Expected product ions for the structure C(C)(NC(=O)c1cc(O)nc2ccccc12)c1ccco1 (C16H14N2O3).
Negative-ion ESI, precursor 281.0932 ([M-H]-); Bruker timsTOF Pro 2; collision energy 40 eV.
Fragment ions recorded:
144.0462 ... 100, 116.0507 ... 44, 144.0518 ... 14, 143.0396 ... 12, 65.9994 ... 9
CCS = 172.9
